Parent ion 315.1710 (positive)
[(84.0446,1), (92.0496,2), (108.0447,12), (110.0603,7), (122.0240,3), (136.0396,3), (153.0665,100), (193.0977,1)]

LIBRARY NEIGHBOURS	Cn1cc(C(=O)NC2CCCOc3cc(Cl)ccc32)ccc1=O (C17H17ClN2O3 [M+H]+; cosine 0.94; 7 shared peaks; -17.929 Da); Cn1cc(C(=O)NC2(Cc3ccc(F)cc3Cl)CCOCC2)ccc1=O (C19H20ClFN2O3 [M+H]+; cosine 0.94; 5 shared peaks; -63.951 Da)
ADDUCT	[M+H]+
CANDIDATE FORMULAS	C12H28Cl2N4O (-0.9 ppm), C18H22N2O3 (+2.2 ppm), C12H27ClN2O5 (+9.1 ppm); 36 CHNOPSFCl formulas within 10 ppm
FORMULA	C18H22N2O3
PRECURSOR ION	C18H23N2O3+
SMILES	COc1ccccc1CC(C)(C)NC(=O)c1ccc(=O)n(C)c1
NAME	N-[1-(2-methoxyphenyl)-2-methylpropan-2-yl]-1-methyl-6-oxo-1,6-dihydropyridine-3-carboxamide
INSTRUMENT	Bruker timsTOF Pro 2
COLLISION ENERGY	40 eV
CCS	179.5
